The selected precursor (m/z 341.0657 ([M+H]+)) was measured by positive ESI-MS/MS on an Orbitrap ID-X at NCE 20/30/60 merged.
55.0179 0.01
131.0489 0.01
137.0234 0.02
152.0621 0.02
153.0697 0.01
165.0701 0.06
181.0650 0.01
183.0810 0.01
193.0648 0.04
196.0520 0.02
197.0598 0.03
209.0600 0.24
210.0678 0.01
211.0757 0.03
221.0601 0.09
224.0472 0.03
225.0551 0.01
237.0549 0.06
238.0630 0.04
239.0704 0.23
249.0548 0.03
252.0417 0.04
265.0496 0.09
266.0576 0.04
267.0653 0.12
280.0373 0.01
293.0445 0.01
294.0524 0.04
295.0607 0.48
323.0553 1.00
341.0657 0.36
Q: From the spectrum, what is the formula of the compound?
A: C18H12O7
Q: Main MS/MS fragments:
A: 323.0553 C18H11O6+; 295.0607 C17H11O5+; 267.0653 C16H11O4+; 266.0576 C16H10O4+; 265.0496 C16H9O4+; 252.0417 C15H8O4+; 239.0704 C15H11O3+; 237.0549 C15H9O3+
Q: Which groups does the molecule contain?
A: phenol; alcohol; methoxy; benzene ring
Q: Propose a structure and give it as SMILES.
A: COc1c2c(cc3oc4cccc(O)c4c(=O)c13)OC1OC=CC21O
Q: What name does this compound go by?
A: Austocystin I
